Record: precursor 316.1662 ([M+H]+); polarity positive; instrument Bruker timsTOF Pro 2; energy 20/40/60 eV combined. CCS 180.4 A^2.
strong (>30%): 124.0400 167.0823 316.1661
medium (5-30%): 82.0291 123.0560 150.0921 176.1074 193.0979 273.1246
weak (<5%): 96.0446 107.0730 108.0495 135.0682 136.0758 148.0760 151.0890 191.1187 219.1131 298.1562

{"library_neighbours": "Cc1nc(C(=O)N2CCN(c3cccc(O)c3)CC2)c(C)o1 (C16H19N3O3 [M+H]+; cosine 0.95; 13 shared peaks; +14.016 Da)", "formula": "C17H21N3O3", "precursor_ion": "C17H22N3O3+", "fragments": "273.1246 C15H17N2O3+, 193.0979 C10H13N2O2+, 167.0823 C8H11N2O2+, 124.0400 C6H6NO2+, 82.0291 C4H4NO+", "rdbe": "9", "smiles": "COc1cccc(N2CCN(C(=O)c3nc(C)oc3C)CC2)c1"}
